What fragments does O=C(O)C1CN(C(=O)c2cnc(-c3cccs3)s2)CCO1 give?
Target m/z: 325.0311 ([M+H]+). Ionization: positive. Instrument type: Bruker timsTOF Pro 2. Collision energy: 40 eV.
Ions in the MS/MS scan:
HIGH: 165.979 / 167.995 / 193.974 / 297.037 / 325.032 | MID: 86.061 / 110.006 / 126.968 / 130.050 / 192.989 / 195.989 | LOW: 112.040 / 223.000 / 224.008 / 237.014 / 269.042
